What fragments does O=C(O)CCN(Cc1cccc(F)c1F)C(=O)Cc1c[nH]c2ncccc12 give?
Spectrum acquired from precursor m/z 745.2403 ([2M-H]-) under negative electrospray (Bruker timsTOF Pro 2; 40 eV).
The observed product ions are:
above 30% of base peak: [372.116 [C19H16F2N3O3-]	214.069 [C10H10F2NO2-]]
5-30%: [300.095 [C16H12F2N3O-]]
below 5%: [280.089 [C16H11FN3O-]	157.040 [C9H5N2O-]]
